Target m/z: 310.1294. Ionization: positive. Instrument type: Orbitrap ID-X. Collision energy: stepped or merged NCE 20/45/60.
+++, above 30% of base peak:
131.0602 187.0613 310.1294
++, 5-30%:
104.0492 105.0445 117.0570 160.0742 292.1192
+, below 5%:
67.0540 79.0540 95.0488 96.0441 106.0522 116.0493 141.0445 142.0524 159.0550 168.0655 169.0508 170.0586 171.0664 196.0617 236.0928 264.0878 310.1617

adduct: [M+H]+
formula: C16H15N5O2
fragments: 292.1192 C16H14N5O+; 187.0613 C9H7N4O+; 160.0742 C8H8N4+; 105.0445 C6H5N2+; 104.0492 C7H6N+
smiles: O=C(Nc1cn[nH]c1-c1ccccn1)c1noc2c1CCCC2
